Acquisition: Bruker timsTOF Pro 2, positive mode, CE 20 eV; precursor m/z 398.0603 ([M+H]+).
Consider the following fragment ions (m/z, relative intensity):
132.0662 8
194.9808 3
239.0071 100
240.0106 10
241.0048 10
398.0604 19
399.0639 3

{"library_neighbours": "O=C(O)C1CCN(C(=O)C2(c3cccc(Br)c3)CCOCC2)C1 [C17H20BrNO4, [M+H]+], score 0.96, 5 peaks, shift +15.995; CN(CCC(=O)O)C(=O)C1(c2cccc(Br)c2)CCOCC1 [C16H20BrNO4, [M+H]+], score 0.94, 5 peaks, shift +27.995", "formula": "C17H20BrNO5", "smiles": "c1cc(Br)cc(C2(C(=O)N3CCOC(C(=O)O)C3)CCOCC2)c1", "name": "4-[4-(3-bromophenyl)oxane-4-carbonyl]morpholine-2-carboxylic acid"}
